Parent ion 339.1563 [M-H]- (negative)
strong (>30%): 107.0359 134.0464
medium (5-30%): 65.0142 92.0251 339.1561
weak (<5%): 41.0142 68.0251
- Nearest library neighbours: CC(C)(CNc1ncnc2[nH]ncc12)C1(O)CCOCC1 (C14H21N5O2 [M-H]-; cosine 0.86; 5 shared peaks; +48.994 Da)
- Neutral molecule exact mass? 340.1648
- Formula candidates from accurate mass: C22H22F2O (-0.9 ppm), C9H21F5N6O2 (-3.1 ppm), C17H20N6O2 (-3.5 ppm); 25 CHNOPSFCl formulas within 5 ppm
- Identify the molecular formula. C17H20N6O2
- Assign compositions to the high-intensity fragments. 134.0464 C5H4N5-, 65.0142 C3HN2-
- How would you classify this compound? Organic acids and derivatives / Carboxylic acids and derivatives
- Structure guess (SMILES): O=C(CCNc1ncnc2nc[nH]c12)NC(CO)Cc1ccccc1
- Instrument: Orbitrap ID-X, MSn scans merged into one pseudo-MS2
- CE: stepped or merged NCE 20/30/40/60
